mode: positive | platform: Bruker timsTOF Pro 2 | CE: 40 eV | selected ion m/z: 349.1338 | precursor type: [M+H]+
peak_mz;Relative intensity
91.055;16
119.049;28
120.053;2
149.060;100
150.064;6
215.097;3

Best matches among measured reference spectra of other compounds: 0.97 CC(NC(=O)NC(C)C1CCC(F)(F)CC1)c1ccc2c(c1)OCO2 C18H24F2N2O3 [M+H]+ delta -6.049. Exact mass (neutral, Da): 348.1256. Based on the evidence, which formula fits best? C16H20N4O3S. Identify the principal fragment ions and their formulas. 149.060 C9H9O2+, 119.049 C8H7O+, 91.055 C7H7+. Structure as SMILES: COC(=O)c1ccccc1CSc1nnc(N2CCOCC2)n1C. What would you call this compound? methyl 2-({[4-methyl-5-(morpholin-4-yl)-4H-1,2,4-triazol-3-yl]sulfanyl}methyl)benzoate.
